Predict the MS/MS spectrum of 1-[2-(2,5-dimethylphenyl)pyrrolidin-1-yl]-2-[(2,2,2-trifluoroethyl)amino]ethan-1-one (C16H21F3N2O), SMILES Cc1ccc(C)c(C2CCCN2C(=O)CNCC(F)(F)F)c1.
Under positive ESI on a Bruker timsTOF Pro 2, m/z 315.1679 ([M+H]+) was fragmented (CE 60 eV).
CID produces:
(91.0549,27)
(92.0312,63) C3H4F2N+
(105.0705,37)
(112.0376,53) C3H5F3N+
(115.0552,21)
(117.0702,16) C9H9+
(119.0862,39)
(128.0626,18) C10H8+
(129.0706,100)
(131.0860,26) C10H11+
(143.0856,13) C11H11+
(144.0942,46)
CCS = 168.2
